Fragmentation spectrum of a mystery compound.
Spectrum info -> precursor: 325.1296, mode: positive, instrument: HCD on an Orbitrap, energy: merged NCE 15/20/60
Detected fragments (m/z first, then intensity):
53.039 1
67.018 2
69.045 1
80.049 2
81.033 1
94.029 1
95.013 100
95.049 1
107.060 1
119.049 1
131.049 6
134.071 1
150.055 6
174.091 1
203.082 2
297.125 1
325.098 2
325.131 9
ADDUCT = [M+H]+
FORMULA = C17H16N4O3
SMILES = O=C(c1ccoc1)N1CC(n2cc(COc3ccccc3)nn2)C1
